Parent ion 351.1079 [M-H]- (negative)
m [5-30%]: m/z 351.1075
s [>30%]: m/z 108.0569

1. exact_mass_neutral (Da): 352.1147
2. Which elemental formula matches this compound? C16H15F3N4O2
3. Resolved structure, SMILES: Cc1nnccc1NC(=O)NC1(c2cccc(OC(F)(F)F)c2)CC1
4. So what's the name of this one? 1-(3-methylpyridazin-4-yl)-3-{1-[3-(trifluoromethoxy)phenyl]cyclopropyl}urea
5. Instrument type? Bruker timsTOF Pro 2
6. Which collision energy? 20 eV
7. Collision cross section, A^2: 182.9
